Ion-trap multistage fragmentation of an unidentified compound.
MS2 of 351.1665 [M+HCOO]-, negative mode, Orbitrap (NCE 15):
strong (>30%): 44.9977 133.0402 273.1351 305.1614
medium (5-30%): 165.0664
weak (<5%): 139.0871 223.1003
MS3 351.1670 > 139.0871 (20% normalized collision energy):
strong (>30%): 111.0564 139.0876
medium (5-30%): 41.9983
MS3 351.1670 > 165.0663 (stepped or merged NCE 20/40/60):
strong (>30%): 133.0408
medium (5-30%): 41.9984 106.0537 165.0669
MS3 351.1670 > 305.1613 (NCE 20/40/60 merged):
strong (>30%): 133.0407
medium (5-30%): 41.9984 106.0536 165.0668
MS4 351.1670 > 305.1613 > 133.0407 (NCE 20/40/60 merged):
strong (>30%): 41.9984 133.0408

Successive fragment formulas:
C16H23N4O5- -(C9H12N2O4)-> C7H11N2O-
C16H23N4O5- -(C8H14N2O3)-> C8H9N2O2-
C16H23N4O5- -(CH2O2)-> C15H21N4O3- -(C8H16N2O2)-> C7H5N2O-
Proposed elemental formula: C15H22N4O3. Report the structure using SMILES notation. CNC1(CNC(=O)Nc2cccc(NC(=O)OC)c2)CCC1.
